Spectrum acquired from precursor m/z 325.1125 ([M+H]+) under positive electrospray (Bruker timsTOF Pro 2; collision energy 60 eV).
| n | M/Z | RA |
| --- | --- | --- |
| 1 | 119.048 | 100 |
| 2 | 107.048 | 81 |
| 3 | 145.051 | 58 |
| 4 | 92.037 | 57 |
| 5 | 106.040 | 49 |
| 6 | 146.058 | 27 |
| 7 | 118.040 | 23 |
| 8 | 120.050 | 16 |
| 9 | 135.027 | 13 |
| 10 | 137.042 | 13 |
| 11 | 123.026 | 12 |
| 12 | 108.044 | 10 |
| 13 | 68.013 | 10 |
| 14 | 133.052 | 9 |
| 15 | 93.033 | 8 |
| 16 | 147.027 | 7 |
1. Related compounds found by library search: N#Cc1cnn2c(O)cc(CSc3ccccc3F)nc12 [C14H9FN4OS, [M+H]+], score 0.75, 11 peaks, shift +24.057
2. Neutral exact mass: 324.1045
3. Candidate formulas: C14H17FN4O2S (-1.2 ppm), C17H16N4OS (+2.3 ppm), C19H17ClN2O (+7.0 ppm); 63 CHNOPSFCl formulas within 10 ppm
4. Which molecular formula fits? C17H16N4OS
5. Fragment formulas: 147.027 C9H7S+, 145.051 C7H5N4+, 137.042 C8H9S+, 135.027 C8H7S+, 133.052 C6H5N4+, 123.026 C7H7S+, 118.040 C6H4N3+, 106.040 C5H4N3+
6. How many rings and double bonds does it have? 12
7. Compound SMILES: CC(C)c1ccc(SCc2cc(O)n3ncc(C#N)c3n2)cc1
